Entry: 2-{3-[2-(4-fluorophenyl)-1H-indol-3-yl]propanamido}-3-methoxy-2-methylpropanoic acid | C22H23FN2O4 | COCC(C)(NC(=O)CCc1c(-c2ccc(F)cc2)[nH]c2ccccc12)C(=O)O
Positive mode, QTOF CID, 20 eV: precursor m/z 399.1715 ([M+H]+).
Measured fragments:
[88.0759,9] = C4H10NO+|[102.0552,3] = C4H8NO2+|[134.0817,70] = C5H12NO3+|[224.0877,100] = C15H11FN+|[266.0975,6] = C17H13FNO+|[353.1667,2] = C21H22FN2O2+|[367.1447,2] = C21H20FN2O3+|[399.1718,17] = C22H24FN2O4+
Ion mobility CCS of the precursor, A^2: 186.6
